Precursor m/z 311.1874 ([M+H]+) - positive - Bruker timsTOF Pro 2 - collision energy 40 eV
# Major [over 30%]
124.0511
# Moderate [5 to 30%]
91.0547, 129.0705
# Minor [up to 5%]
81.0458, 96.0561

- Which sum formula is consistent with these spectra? C18H22N4O
- Assign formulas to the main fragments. 129.0705 C10H9+, 124.0511 C5H6N3O+, 91.0547 C7H7+
- What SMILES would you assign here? Cn1cc(NC(=O)N2CC3CCCCC32c2ccccc2)cn1
